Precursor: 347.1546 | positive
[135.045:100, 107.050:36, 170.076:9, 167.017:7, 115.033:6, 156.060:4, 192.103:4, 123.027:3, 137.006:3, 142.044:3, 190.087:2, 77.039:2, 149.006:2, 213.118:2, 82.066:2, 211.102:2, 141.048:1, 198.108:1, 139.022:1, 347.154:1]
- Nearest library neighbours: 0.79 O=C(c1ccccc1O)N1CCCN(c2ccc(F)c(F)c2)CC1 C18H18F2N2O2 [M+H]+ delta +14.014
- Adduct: [M+H]+
- MONOISOTOPIC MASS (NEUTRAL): 346.1463
- Give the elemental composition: C17H22N4O2S
- Key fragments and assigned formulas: 192.103 C11H14NO2+, 170.076 C7H12N3S+, 156.060 C6H10N3S+, 135.045 C8H7O2+, 115.033 C4H7N2S+, 107.050 C7H7O+
- Tentative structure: CCc1nsc(N2CCCN(Cc3ccc(C(=O)O)cc3)CC2)n1
- Instrument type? Bruker timsTOF Pro 2
- CE: 40 eV
- CCS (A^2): 179.5
